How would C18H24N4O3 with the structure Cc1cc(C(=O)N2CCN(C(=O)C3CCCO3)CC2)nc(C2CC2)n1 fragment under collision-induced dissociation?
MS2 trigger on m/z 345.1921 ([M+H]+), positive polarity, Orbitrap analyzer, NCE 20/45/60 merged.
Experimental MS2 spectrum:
+++ (>30%): 71.0488 [C4H7O+] 204.1131 [C11H14N3O+] 345.1923 [C18H25N4O3+]. ++ (5-30%): 133.0758 [C8H9N2+] 229.1447 [C13H17N4+] 247.1554 [C13H19N4O+]. + (<5%): 41.0385 [C3H5+] 43.0541 [C3H7+] 68.0493 [C4H6N+] 135.0914 [C8H11N2+] 141.0696 160.0868 [C9H10N3+].
